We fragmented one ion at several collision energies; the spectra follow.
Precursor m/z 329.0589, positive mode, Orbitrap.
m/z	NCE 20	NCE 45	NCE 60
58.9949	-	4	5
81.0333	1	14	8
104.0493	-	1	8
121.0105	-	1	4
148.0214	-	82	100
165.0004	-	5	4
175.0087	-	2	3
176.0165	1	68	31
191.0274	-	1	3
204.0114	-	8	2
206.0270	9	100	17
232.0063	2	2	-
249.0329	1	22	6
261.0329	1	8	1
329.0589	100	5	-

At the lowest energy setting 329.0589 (C16H13N2O4S+) is the base peak; at the highest, 148.0214 (C8H6NS+) is.
{"adduct": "[M+H]+", "fragments": "249.0329 C11H9N2O3S+, 206.0270 C10H8NO2S+, 176.0165 C9H6NOS+, 148.0214 C8H6NS+, 81.0333 C5H5O+", "formula": "C16H12N2O4S", "smiles": "N(Cc1ccoc1)C(=O)c1cnc(-c2ccc3c(c2)OCO3)s1"}
